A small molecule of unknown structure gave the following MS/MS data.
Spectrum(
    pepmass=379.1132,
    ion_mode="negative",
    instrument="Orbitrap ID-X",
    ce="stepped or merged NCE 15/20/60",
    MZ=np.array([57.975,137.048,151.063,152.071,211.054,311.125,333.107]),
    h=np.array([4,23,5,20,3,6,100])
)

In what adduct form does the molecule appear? [M+HCOO]-. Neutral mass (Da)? 334.1151. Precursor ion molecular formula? C18H20FN2O4S-. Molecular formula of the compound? C17H19FN2O2S. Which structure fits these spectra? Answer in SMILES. COc1cc(NC(=S)NCCc2ccc(F)cc2)cc(OC)c1. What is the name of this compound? 1-(3,5-dimethoxyphenyl)-3-[2-(4-fluorophenyl)ethyl]thiourea.
